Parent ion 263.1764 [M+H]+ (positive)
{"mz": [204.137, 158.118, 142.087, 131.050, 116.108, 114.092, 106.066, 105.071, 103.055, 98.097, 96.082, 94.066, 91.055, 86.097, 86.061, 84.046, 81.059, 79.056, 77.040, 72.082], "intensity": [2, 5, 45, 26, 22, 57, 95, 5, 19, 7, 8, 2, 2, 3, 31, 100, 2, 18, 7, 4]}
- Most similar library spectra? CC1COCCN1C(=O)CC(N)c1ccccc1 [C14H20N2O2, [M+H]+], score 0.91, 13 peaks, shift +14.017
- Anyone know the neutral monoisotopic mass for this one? 262.1681
- Which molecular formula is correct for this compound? C15H22N2O2
- Product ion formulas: 114.092 C6H12NO+, 106.066 C7H8N+, 84.046 C4H6NO+
- Substructure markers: 77.040 = phenyl
- Propose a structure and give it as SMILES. O=C(CC(N)c1ccccc1)N1CCCOC(C)C1
- Identify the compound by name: 3-amino-1-(2-methyl-1,4-oxazepan-4-yl)-3-phenylpropan-1-one
- Which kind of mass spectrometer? Bruker timsTOF Pro 2
- Which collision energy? 40 eV
- CCS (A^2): 165.0
